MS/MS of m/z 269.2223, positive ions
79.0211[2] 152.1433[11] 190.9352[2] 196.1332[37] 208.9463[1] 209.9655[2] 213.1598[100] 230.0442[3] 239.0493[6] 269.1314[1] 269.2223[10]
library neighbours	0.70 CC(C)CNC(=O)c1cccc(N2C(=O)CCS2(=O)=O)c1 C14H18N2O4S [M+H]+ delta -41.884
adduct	[M+H]+
formula	C15H28N2O2
fragments	213.1598 C11H21N2O2+; 196.1332 C11H18NO2+; 152.1433 C10H18N+
neutral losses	C4H8 (butene) to 213.1598
smiles	CC(C)(C)OC(=O)N1CCC2(CCCCC2N)CC1
instrument	Orbitrap ID-X
collision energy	NCE 15
